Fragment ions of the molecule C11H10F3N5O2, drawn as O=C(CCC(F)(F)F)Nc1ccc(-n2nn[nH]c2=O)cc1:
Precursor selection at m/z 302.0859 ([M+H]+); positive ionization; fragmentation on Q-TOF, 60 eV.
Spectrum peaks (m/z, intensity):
Tall (over 30%):
77.0200 [C3H3F2+] 80.0499 90.0342 [C6H4N+] 92.0499 [C6H6N+] 93.0576 107.0605 135.0551 171.0554
Medium (5 to 30%):
68.9947 [CF3+] 78.0340 95.0605 97.0262 [C3H4F3+] 105.0453 106.0286 108.0680 118.0292 [C7H4NO+] 125.0215 [C4H4F3O+] 133.0402 134.0476 149.0582
